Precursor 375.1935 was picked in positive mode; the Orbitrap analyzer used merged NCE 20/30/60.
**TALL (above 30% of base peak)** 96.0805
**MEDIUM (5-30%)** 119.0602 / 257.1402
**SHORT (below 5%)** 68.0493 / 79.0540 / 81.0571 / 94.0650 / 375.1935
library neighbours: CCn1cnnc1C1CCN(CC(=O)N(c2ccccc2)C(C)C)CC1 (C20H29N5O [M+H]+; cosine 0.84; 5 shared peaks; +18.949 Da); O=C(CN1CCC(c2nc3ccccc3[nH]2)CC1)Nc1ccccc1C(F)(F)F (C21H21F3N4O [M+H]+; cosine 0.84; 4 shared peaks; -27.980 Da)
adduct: [M+H]+
neutral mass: 374.1855
formula: C21H22N6O
precursor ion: C21H23N6O+
rdbe: 14
class: Benzenoids > Benzene and substituted derivatives > N-phenylureas
name: Glasdegib
smiles: c1cc(NC(=O)NC2CCN(C)C(c3nc4ccccc4[nH]3)C2)ccc1C#N
